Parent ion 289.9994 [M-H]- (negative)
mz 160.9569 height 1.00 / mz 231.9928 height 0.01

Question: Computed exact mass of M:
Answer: 291.0065
Question: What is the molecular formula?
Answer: C11H11Cl2NO4
Question: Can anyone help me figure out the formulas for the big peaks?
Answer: 160.9569 C6H3Cl2O-
Question: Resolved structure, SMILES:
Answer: CC(NC(=O)COc1cc(Cl)cc(Cl)c1)C(=O)O
Question: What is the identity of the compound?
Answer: (2R)-2-[2-(3,5-dichlorophenoxy)acetamido]propanoic acid
Question: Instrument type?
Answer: Bruker timsTOF Pro 2
Question: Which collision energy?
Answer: 20 eV
Question: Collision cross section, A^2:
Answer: 168.2
